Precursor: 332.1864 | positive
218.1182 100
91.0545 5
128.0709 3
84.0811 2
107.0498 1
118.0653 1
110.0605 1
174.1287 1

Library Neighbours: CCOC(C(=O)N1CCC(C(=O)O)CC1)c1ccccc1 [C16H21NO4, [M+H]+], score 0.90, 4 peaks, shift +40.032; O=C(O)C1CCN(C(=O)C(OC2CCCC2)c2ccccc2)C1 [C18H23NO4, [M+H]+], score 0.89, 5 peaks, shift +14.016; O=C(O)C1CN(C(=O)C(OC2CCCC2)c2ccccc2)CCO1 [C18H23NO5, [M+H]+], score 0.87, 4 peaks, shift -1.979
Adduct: [M+H]+
Formula: C19H25NO4
Precursor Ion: C19H26NO4+
Smiles: O=C(O)C1CCCN(C(=O)C(OC2CCCC2)c2ccccc2)C1
Instrument: Bruker timsTOF Pro 2
Collision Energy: 40 eV
Ccs: 178.3
